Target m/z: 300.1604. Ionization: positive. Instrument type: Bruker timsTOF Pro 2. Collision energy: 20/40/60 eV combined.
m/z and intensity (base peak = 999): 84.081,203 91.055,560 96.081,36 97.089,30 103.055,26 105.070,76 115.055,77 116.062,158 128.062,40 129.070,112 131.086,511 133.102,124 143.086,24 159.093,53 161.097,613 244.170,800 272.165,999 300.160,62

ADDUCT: [M+H-H2O]+
FORMULA: C18H23NO4
FRAGMENTS: 272.165 C17H22NO2+; 244.170 C16H22NO+; 161.097 C11H13O+; 133.102 C10H13+; 131.086 C10H11+; 116.062 C9H8+; 91.055 C7H7+; 84.081 C5H10N+
NEUTRAL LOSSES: CO (carbon monoxide) to 272.165
SMILES: O=C(O)CC1CN(C(=O)C2(Cc3ccccc3)CCC2)CCO1
